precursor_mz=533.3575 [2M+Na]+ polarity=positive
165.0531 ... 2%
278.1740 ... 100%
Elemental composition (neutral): C14H25NO3
What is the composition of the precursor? C28H50N2NaO6+
Any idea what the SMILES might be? CC1CCC(C)N(C(=O)CC(C)(C)CC(=O)O)C1
Can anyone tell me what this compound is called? 5-(2,5-dimethylpiperidin-1-yl)-3,3-dimethyl-5-oxopentanoic acid
Which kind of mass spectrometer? Bruker timsTOF Pro 2
Which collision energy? 20 eV
Collision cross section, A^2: 240.2
